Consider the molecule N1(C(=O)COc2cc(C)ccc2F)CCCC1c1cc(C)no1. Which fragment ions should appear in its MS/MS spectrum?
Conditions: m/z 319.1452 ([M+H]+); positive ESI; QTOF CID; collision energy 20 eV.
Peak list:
#M/Z | Rel. Int. | Ion
124.0763 | 4.1 | C7H10NO+
125.0841 | 9.5 | C7H11NO+
136.0764 | 39.5 | 
139.0559 | 4.5 | C8H8FO+
153.0787 | 5.1 | 
153.1027 | 3.4 | C8H13N2O+
165.1028 | 6.1 | 
179.0821 | 4.0 | 
184.0773 | 2.0 | C9H11FNO2+
193.0976 | 2.8 | C10H13N2O2+
194.1046 | 2.1 | C10H14N2O2+
208.1139 | 4.6 | C12H15FNO+
236.1091 | 5.1 | C13H15FNO2+
319.1457 | 100.0 | C17H20FN2O3+
